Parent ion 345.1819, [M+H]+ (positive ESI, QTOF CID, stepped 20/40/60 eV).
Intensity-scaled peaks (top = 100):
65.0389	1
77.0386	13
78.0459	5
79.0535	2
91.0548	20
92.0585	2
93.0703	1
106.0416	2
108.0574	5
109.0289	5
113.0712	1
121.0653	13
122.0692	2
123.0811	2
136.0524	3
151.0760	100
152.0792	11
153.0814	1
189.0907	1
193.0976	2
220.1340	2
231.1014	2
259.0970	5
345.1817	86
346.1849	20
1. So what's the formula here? C19H24N2O4
2. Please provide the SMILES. COc1cc(CN2CCC(NC(=O)c3coc(C)c3)C2)cc(OC)c1
